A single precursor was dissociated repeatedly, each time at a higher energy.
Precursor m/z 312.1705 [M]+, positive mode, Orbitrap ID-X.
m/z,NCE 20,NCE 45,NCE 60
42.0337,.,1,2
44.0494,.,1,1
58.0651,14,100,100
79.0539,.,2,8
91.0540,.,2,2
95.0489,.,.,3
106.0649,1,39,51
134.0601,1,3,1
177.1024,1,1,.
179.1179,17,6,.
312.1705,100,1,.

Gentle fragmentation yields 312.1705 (C18H22N3O2+) as the main ion, while stronger fragmentation makes 58.0651 (C3H8N+) the main ion.
- Assign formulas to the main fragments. 179.1179 C10H15N2O+, 106.0649 C7H8N+, 58.0651 C3H8N+
- MolecularFormula: C18H22N3O2+
- Top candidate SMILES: C[N+](C)(CC(=O)Nc1ccccc1)CC(=O)Nc1ccccc1
- Known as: Carcainium
